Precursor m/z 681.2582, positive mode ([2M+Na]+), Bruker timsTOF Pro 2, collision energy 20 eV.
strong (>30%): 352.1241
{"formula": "C15H18F3N3O2"}
